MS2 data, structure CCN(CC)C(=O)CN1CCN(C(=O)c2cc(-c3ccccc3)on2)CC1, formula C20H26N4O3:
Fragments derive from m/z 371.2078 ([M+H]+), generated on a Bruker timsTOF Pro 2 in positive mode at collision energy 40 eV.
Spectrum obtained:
#m/z,I
270.1242,100
215.0825,83
241.0983,24
172.0400,16
105.0339,12
171.0558,11
98.0842,4
125.0715,4
97.0765,3
255.1007,3
213.1026,2
CCS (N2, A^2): 199.7
